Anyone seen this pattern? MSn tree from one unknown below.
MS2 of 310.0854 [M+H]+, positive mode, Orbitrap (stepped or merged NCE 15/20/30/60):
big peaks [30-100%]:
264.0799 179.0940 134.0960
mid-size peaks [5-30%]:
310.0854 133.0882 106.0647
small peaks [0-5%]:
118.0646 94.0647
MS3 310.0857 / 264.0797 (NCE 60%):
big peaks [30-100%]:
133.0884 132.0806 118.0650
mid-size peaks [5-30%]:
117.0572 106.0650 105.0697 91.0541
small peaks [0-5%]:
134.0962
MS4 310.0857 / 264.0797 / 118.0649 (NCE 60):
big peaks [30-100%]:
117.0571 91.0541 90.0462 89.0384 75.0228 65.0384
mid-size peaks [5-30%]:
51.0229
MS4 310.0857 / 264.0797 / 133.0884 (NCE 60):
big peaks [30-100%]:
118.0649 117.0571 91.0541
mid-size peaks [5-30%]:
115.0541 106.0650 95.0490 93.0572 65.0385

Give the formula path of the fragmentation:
C13H16N3O4S+, minus CH2O2 gives C12H14N3O2S+, minus C4H6N2O2S gives C8H8N+
C13H16N3O4S+, minus CH2O2 gives C12H14N3O2S+, minus C3H3N2O2S gives C9H11N+
1. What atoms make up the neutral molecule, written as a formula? C13H15N3O4S
2. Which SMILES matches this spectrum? c1ncc(S(=O)(=O)Nc2ccc(C(C)(C)C(=O)O)cc2)[nH]1
3. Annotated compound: 2-[4-(1H-imidazole-4-sulfonamido)phenyl]-2-methylpropanoic acid
